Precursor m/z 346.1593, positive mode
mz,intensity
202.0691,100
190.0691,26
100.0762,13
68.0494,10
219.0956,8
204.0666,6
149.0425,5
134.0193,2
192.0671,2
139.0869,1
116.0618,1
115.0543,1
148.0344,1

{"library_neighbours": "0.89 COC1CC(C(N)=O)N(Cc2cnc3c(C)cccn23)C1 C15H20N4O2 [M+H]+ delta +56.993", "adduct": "[M+H]+", "neutral_mass": "345.1511", "formula": "C18H23N3O2S", "precursor_ion": "C18H24N3O2S+", "smiles": "c1(-c2nc(CCNC(=O)C3CC(OC)CN3)sc2C)ccccc1", "instrument": "Bruker timsTOF Pro 2", "collision_energy": "40 eV", "ccs": "180.8"}
